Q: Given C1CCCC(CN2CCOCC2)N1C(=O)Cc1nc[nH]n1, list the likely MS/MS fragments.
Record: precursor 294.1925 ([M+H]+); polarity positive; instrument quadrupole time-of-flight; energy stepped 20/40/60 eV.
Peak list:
207.1254|100; 294.1930|21; 98.0970|17; 185.1653|7; 82.0404|4; 110.0353|3
